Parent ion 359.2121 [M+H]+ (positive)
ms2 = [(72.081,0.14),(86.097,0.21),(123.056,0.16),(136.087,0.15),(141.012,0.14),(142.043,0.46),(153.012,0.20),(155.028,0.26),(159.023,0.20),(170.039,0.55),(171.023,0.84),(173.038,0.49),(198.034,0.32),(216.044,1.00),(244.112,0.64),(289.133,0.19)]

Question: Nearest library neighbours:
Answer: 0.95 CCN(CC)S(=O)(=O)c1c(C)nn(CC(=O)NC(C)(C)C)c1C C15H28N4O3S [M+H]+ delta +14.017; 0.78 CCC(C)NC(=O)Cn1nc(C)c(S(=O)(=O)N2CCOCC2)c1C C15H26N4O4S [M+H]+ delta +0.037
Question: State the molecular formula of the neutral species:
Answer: C16H30N4O3S
Question: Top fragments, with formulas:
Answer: 289.133 C11H21N4O3S+, 244.112 C10H18N3O2S+, 173.038 C6H9N2O2S+, 170.039 C6H8N3OS+, 155.028 C6H7N2OS+, 153.012 C6H5N2OS+, 136.087 C7H10N3+, 86.097 C5H12N+
Question: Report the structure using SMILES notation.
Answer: CCN(CC)S(=O)(=O)c1c(C)nn(CC(=O)NC(C)(C)CC)c1C
Question: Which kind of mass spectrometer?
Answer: Bruker timsTOF Pro 2
Question: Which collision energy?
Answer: 40 eV
Question: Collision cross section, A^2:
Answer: 192.5
